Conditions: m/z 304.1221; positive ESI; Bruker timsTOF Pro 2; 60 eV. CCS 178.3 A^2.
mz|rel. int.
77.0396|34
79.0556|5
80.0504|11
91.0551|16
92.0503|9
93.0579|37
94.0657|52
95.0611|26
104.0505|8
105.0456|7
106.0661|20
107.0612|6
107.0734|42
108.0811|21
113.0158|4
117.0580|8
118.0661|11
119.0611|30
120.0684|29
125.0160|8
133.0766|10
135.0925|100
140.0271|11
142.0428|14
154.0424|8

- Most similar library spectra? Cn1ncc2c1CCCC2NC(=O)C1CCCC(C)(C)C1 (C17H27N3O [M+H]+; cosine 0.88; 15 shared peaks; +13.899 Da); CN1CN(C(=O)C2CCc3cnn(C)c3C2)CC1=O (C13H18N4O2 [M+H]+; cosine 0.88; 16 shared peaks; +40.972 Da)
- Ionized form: [M+H]+
- Candidate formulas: C14H23ClNO2P (-2.2 ppm), C8H20Cl2FN7 (+2.3 ppm), C16H18ClN3O (+3.2 ppm), C15H18N3O2P (+3.8 ppm), C9H14F5N5O (+9.8 ppm); 35 CHNOPSFCl formulas within 10 ppm
- Formula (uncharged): C16H18ClN3O
- Precursor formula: C16H19ClN3O+
- Precursor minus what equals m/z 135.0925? C8H8ClNO
- What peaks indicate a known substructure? 77.0396 = phenyl
- Identify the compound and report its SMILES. Cc1ccc(NC(=O)C2CCc3cnn(C)c3C2)cc1Cl
